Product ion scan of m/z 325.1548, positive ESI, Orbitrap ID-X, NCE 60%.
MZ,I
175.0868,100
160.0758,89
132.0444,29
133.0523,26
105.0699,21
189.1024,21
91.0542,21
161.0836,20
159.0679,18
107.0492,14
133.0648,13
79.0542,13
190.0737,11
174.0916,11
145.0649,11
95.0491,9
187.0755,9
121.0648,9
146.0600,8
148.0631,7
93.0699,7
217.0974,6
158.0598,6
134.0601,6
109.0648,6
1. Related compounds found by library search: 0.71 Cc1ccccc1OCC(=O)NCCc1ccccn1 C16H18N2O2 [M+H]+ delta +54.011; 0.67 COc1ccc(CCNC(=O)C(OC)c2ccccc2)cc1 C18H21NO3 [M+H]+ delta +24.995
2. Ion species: [M+H]+
3. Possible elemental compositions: C19H20N2O3 (+0.4 ppm), C12H20N8OS (-1.7 ppm), C14H23F3N2OS (-2.5 ppm); 21 CHNOPSFCl formulas within 5 ppm
4. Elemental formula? C19H20N2O3
5. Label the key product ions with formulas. 189.1024 C11H13N2O+; 175.0868 C10H11N2O+; 161.0836 C10H11NO+; 160.0758 C10H10NO+; 133.0523 C8H7NO+; 132.0444 C8H6NO+; 105.0699 C8H9+; 91.0542 C7H7+
6. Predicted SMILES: Cc1ccc(OCC(=O)NN=C2CCOc3c(C)cccc32)cc1
